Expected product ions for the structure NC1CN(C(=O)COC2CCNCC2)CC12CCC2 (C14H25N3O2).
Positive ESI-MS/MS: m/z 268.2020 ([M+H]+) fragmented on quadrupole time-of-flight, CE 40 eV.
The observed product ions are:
peak_mz  RelativeIntensity [%]
77.040  2
81.071  3
82.066  3
84.082  78
93.071  7
95.061  4
110.097  100
122.097  3
168.103  14
185.130  19
Ion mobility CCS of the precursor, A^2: 167.2
